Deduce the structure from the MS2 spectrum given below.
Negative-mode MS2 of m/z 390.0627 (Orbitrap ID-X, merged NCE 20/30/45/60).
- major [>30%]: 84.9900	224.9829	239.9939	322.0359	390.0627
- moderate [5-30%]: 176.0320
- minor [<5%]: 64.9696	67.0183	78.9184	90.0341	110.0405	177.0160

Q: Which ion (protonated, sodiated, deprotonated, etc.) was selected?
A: [M-H]-
Q: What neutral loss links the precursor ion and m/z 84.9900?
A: C15H15NO4S
Q: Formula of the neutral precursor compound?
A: C16H16F3NO5S
Q: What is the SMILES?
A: O=S(=O)(NCC(O)(c1ccco1)C1CC1)c1ccc(OC(F)(F)F)cc1
